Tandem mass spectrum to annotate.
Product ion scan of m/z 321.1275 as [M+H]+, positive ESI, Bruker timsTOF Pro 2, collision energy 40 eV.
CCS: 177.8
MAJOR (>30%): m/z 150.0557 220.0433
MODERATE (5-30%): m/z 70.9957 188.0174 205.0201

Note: [M+H]+ assumed; M = 321.1275 - 1.0073 = 320.1202 Da.
Of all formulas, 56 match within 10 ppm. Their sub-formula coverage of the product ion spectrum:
C9H20N8OS2 +0.2 ppm, 100%
C10H19F3N2O6 +2.2 ppm, 96%
C16H20N2O3S +2.4 ppm, 100%
NOTE: C16H20N2O3S and C9H20N8OS2 tie on coverage -> reporting C16H20N2O3S (+2.4 ppm, RDBE 8)
Subformula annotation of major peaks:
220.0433 C11H10NO2S+, loss of C5H11NO
205.0201 C10H7NO2S+, loss of C6H14NO
188.0174 C10H6NOS+, loss of C6H15NO2
Annotated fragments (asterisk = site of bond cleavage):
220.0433 *Cc1csc(-c2ccc(O)c(OC)c2)n1
205.0201 *c1csc(-c2ccc(O)c(OC)c2)n1
We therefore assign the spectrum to C(c1csc(-c2ccc(O)c(OC)c2)n1)N1CCOCC1C, a compound of formula C16H20N2O3S.
